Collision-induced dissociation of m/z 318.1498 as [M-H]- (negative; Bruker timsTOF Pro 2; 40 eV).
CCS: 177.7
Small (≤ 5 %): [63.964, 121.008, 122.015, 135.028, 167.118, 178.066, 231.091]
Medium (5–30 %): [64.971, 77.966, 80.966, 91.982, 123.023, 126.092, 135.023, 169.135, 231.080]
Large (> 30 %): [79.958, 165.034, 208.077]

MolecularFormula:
C13H25N3O4S
Predicted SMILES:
O1CCN(S(=O)(=O)NCCNC(=O)CC2CCCC2)CC1
